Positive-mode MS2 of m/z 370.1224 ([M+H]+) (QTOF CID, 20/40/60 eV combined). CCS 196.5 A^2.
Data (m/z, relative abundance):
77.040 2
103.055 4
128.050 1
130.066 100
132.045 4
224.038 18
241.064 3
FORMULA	C19H19N3O3S
GROUPS	amide; aniline nitrogen; sulfonamide; benzene ring; indole
SMILES	O=C(NCc1cc2ccccc2[nH]1)c1ccc(N2CCCS2(=O)=O)cc1
